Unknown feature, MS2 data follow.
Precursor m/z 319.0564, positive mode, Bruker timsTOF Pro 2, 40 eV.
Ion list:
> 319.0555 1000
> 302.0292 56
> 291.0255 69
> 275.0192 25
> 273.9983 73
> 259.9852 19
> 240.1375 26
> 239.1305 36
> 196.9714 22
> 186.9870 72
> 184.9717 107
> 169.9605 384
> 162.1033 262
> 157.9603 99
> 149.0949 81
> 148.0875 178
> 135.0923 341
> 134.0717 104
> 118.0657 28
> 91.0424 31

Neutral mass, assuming [M+H]+: 319.0564 - 1.0073 = 318.0491 Da.
Elemental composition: C14H15BrN4, +3.5 ppm, RDBE 9.
Explained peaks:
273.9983 C12H9BrN3+, loss of C2H7N
184.9717 C6H6BrN2+, loss of C8H10N2
169.9605 C6H5BrN+, loss of C8H11N3
162.1033 C9H12N3+, loss of C5H4BrN
157.9603 C5H5BrN+, loss of C9H11N3
149.0949 C8H11N3+, loss of C6H5BrN
148.0875 C8H10N3+, loss of C6H6BrN
135.0923 C8H11N2+, loss of C6H5BrN2
134.0717 C7H8N3+, loss of C7H8BrN
The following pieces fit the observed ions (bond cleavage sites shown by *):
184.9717 *NCc1cc(Br)ccn1
169.9605 *Cc1cc(Br)ccn1
162.1033 *CNc1ncnc2c1CCCC2
157.9603 *c1cc(Br)ccn1
Solution: N-[(4-bromopyridin-2-yl)methyl]-5,6,7,8-tetrahydroquinazolin-4-amine (C14H15BrN4), SMILES Brc1ccnc(CNc2ncnc3c2CCCC3)c1.
